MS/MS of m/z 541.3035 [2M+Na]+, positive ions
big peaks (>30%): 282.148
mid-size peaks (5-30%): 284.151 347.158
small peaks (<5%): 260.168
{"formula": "C16H21NO2", "instrument": "Bruker timsTOF Pro 2", "collision_energy": "20 eV", "ccs": "241.2"}
